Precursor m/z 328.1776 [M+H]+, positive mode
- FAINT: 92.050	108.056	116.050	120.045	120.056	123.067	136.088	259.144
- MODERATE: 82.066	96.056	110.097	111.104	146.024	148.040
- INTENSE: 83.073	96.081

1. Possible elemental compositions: C14H30FNO2S2 (+0.4 ppm), C9H23ClFN9O (+1.6 ppm), C17H21N5O2 (+2.4 ppm), C15H26N3O3P (-2.6 ppm); 31 CHNOPSFCl formulas within 10 ppm
2. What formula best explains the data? C17H21N5O2
3. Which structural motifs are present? methoxy, tertiary amine, nitrile, benzene ring, piperidine
4. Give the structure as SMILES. COc1cc(C#N)ccc1OCCN1CCCCC1c1nc[nH]n1
5. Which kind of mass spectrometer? Bruker timsTOF Pro 2
6. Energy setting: 60 eV
7. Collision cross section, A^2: 177.8
